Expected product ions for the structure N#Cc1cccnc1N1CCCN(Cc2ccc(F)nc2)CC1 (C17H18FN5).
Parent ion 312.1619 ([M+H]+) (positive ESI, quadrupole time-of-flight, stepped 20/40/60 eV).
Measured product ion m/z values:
high [> 30 %]: 110.040 [C6H5FN+]; 132.056 [C7H6N3+]; 160.088 [C9H10N3+]; 312.163 [C17H19FN5+]
mid [5–30 %]: 83.029; 146.072 [C8H8N3+]; 167.099 [C9H12FN2+]; 201.114 [C11H13N4+]
CCS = 169.6
